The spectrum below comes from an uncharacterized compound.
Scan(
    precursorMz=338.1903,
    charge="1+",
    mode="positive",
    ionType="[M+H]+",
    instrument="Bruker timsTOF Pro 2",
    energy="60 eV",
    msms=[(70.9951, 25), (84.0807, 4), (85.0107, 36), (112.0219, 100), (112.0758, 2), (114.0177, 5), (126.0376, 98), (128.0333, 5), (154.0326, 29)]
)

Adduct [M+H]+ -> M = 338.1903 - 1.0073 = 337.1830 Da
With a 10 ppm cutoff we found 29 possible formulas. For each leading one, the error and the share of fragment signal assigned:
C14H28FN3O3S -1.5 ppm, 87%
C17H27N3O2S +1.9 ppm, 97%
C10H24FN9OS +6.4 ppm, 97%
Tie-break: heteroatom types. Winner C17H27N3O2S (+1.9 ppm, RDBE 6); runner-up C10H24FN9OS needs more element kinds.
Here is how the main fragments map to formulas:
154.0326 C7H8NOS+, loss of C10H20N2O
126.0376 C6H8NS+, loss of C11H20N2O2
112.0219 C5H6NS+, loss of C12H22N2O2
84.0807 C5H10N+, loss of C12H18N2O2S; tetrahydropyridinium (piperidine type)
Result: N-methyl-1-[3-(2-methyl-1,3-thiazol-4-yl)propanoyl]-N-(propan-2-yl)piperidine-4-carboxamide | C17H27N3O2S | Cc1nc(CCC(=O)N2CCC(C(=O)N(C)C(C)C)CC2)cs1
